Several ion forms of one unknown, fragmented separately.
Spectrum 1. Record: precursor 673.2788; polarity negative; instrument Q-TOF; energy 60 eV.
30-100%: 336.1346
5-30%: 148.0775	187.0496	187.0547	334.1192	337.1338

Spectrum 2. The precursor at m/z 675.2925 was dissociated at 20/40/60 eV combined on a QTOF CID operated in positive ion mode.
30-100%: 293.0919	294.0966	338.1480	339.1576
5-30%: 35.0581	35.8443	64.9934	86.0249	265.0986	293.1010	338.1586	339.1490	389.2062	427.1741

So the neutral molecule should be 337.1430 from 673.2788 as [2M-H]-; 337.1426 from 675.2925 as [2M+H]+.
1. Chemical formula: C19H19N3O3
2. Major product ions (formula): from the [2M-H]- precursor, 336.1346 C19H18N3O3-, 187.0496 C10H7N2O2-, 148.0775 C9H10NO-
3. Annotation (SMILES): CN(C)C(=O)c1cccc(C(=O)Nc2ccc3c(c2)NC(=O)CC3)c1
